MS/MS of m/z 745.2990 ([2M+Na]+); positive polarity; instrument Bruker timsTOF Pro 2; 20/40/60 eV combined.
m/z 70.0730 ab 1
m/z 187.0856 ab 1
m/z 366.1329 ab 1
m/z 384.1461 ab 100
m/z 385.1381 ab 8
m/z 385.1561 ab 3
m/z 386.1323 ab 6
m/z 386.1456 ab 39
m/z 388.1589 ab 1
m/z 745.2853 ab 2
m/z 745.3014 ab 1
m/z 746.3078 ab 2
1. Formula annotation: C19H24ClN3O2
2. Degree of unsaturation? 9
3. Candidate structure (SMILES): CCCC1(O)CCN(C(=O)c2nc(-c3cccc(Cl)c3)[nH]c2C)CC1
4. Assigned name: 1-[2-(3-chlorophenyl)-5-methyl-1H-imidazole-4-carbonyl]-4-propylpiperidin-4-ol
